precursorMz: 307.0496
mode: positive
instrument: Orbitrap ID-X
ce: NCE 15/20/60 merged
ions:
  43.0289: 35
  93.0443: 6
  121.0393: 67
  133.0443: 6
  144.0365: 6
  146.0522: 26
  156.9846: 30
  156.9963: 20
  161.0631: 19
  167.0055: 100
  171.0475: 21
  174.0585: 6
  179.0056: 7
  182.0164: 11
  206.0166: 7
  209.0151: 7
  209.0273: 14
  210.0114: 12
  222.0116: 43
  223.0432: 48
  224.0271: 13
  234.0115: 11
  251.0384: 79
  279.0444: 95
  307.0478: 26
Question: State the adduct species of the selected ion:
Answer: [M+H]+
Question: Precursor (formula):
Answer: C12H9ClFN6O+
Question: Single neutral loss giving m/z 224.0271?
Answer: CHN5
Question: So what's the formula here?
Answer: C12H8ClFN6O
Question: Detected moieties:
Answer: aniline nitrogen, benzene ring, furan, aryl fluoride, aryl chloride
Question: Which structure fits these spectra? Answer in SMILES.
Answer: Nc1nnnn1N=Cc1ccc(-c2ccc(F)c(Cl)c2)o1
Question: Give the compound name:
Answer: N-(5-amino-1H-tetraazol-1-yl)-N-{[5-(3-chloro-4-fluorophenyl)-2-furyl]methylene}amine
